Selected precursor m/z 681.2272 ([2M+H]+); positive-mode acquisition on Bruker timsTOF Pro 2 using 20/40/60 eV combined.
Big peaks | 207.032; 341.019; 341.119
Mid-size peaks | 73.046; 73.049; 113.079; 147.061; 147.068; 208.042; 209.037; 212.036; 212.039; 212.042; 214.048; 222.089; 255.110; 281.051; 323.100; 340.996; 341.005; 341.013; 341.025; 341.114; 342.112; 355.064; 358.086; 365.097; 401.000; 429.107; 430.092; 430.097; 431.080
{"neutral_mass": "340.1093", "formula": "C15H20N2O5S", "smiles": "CN(C)S(=O)(=O)c1ccc(C(=O)N(CCC(=O)O)C2CC2)cc1"}
